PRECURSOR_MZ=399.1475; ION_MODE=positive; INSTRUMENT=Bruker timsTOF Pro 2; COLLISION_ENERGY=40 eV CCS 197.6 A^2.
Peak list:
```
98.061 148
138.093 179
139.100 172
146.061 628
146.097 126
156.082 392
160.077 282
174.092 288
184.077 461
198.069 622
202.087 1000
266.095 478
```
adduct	[M+H]+
formula	C22H23ClN2O3
smiles	O=C1Cc2cc(CCCC(=O)N3CCC(Oc4cccc(Cl)c4)C3)ccc2N1
name	5-{4-[(3R)-3-(3-chlorophenoxy)pyrrolidin-1-yl]-4-oxobutyl}-2,3-dihydro-1H-indol-2-one
